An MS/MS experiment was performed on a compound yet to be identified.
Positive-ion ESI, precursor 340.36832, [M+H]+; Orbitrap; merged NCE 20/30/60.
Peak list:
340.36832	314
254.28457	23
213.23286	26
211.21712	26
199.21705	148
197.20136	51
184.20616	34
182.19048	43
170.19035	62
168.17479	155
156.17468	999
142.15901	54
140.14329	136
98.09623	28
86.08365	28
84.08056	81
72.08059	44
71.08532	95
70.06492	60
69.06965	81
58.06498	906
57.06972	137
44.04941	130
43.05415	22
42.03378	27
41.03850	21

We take [M+H]+, so the intact neutral weighs 340.36832 - 1.0073 = 339.3610 Da.
Got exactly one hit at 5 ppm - C21H45N3, -0.9 ppm error, RDBE 1.
Consistent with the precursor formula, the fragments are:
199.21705 C12H27N2+, loss of C9H19N
168.17479 C11H22N+, loss of C10H24N2
156.17468 C10H22N+, loss of C11H24N2
140.14329 C9H18N+, loss of C12H28N2
58.06498 C3H8N+, loss of C18H38N2
57.06972 C4H9+, loss of C17H37N3; butyl cation
44.04941 C2H6N+, loss of C19H40N2
We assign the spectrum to hexetidine, formula C21H45N3, SMILES C(C(CC)CCCC)N1CN(CC(CC)CCCC)CC(C)(N)C1.
Class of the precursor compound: Diazinanes
